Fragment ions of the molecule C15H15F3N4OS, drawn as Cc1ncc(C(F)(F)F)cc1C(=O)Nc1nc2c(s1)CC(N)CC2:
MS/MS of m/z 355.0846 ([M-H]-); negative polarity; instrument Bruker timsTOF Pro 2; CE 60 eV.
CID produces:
90.0350 (14) 113.0206 (8)
117.0456 (11) 124.0105 (7)
125.0176 (43) 140.0319 (11)
150.0259 (7) 150.9969 (37)
160.0379 (100) 165.0271 (17)
167.0530 (9) 185.0332 (27)
228.0396 (33) 238.0419 (9)
258.0488 (9) 278.0557 (34)
